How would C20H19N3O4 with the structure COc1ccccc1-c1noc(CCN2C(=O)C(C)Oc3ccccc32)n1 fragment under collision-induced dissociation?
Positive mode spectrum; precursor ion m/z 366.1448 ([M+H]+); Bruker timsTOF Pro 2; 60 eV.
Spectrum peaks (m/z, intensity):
{"mz": [77.0399,92.0508,93.0344,93.0709,94.0663,103.0554,107.0501,120.0454,120.0820,121.0657,122.0619,130.0658,131.0503,133.0533,134.0486,136.0767,146.0611,148.0768,164.0711], "intensity": [5.7,2.5,5.5,2.3,2.3,9.1,3.7,100.0,2.9,3.3,5.1,3.9,8.3,6.0,4.7,3.2,3.7,46.7,2.4]}
CCS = 182.1
